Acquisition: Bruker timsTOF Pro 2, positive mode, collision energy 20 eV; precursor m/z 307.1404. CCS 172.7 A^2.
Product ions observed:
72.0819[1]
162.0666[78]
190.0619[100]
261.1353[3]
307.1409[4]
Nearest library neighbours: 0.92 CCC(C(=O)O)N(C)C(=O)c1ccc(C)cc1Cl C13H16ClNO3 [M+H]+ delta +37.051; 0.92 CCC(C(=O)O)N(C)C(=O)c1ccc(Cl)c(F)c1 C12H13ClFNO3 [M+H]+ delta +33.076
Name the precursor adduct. [M+H]+
Neutral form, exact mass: 306.1328
Which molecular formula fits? C14H18N4O4
Neutral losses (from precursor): CH2O2 (formic acid (or H2O + CO)) to 261.1353
Propose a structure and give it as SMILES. Cc1[nH]c2ccnn2c(=O)c1CC(=O)NC(C(=O)O)C(C)C
